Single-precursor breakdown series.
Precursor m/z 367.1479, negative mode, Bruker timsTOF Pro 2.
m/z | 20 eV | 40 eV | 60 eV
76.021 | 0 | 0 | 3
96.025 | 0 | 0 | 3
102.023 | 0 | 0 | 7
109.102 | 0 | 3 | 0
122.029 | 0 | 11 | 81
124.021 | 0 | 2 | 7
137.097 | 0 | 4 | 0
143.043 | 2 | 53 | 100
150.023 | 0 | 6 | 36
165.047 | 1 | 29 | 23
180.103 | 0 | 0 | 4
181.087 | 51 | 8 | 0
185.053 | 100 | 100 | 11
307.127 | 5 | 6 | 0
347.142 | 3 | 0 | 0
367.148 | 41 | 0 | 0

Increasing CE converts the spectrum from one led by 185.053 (C8H7F2N2O-) to one led by 143.043 (C6H5F2N2-).
Adduct: [M-H]-
Fragments: 185.053 C8H7F2N2O-; 181.087 C10H13O3-; 165.047 C8H6FN2O-; 150.023 C7H3FN2O-; 143.043 C6H5F2N2-; 122.029 C6H3FN2-
Formula: C18H22F2N2O4
Smiles: CC(=O)Nc1cc(NC(=O)CC2(C(=O)O)CCCCCC2)c(F)cc1F
Name: 1-{[(5-acetamido-2,4-difluorophenyl)carbamoyl]methyl}cycloheptane-1-carboxylic acid
